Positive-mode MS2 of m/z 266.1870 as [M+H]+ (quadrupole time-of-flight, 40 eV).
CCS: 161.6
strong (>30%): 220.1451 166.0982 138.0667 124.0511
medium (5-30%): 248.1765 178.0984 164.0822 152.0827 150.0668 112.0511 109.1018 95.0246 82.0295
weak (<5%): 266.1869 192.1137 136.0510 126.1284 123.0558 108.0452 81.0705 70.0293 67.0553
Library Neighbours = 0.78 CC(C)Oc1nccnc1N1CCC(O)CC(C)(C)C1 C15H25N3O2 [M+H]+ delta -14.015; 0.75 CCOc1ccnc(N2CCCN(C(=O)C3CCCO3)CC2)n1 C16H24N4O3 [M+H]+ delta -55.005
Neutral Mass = 265.1790
Candidate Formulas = C14H23N3O2 (+2.6 ppm), C12H28NO3P (-3.6 ppm), C13H28ClNO2 (-4.3 ppm), C9H24ClN7 (+5.9 ppm), C7H20FN9O (+8.4 ppm); 7 CHNOPSFCl formulas within 10 ppm
Formula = C14H23N3O2
Fragments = 166.0982 C8H12N3O+; 138.0667 C6H8N3O+; 124.0511 C5H6N3O+
Smiles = CCOc1ccnc(N2CCC(O)CC(C)(C)C2)n1
